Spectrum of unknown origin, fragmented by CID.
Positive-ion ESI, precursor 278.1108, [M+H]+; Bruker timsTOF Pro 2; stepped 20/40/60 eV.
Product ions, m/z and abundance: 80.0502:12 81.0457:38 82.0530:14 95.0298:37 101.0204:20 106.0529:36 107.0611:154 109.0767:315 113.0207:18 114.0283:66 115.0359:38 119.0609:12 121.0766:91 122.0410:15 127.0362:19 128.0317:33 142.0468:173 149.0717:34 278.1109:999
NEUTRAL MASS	277.1027
PRECURSOR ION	C14H14F2N3O+
FRAGMENTS	142.0468 C7H6F2N+; 115.0359 C6H5F2+; 114.0283 C6H4F2+
FORMULA	C14H13F2N3O
SMILES	O=C(Cn1ccnc1C1CC1)Nc1ccc(F)c(F)c1
